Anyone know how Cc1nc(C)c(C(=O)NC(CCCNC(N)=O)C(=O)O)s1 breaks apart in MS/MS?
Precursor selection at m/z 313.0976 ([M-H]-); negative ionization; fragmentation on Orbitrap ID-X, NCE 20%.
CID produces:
strong (>30%): 270.090 [C11H16N3O3S-]
medium (5-30%): 41.998 [CNO-] 112.022 [C5H6NS-] 226.100 [C10H16N3OS-] 296.069 [C12H14N3O4S-] 313.095 [C12H17N4O4S-]
weak (<5%): 253.063 [C11H13N2O3S-]
